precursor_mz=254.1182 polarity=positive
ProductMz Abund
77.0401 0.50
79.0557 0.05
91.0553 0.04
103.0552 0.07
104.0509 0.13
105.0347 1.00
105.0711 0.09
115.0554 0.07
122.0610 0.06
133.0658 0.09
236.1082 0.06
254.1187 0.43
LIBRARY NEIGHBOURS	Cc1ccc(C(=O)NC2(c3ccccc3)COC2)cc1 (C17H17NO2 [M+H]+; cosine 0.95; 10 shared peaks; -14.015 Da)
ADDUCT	[M+H]+
FORMULA	C16H15NO2
PRECURSOR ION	C16H16NO2+
SMILES	O=C(NC1(c2ccccc2)COC1)c1ccccc1
NAME	N-(3-phenyloxetan-3-yl)benzamide
INSTRUMENT	Bruker timsTOF Pro 2
COLLISION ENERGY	stepped 20/40/60 eV
CCS	156.7
